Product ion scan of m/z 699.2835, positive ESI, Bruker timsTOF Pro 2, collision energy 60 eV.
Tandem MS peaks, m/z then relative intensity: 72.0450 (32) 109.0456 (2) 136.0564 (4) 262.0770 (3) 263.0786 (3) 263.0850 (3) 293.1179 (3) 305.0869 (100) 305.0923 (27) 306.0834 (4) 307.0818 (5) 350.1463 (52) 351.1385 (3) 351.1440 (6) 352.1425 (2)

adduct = [2M+H]+
neutral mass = 349.1373
precursor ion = C32H41F2N10O2S2+
fragments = 305.0869 C14H14FN4OS+, 72.0450 C3H6NO+
formula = C16H20FN5OS
rdbe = 9
groups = urea, benzene ring, piperazine, aryl fluoride
smiles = CN(C)C(=O)N1CCN(c2nnc(Cc3ccccc3F)s2)CC1
name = 4-{5-[(2-fluorophenyl)methyl]-1,3,4-thiadiazol-2-yl}-N,N-dimethylpiperazine-1-carboxamide
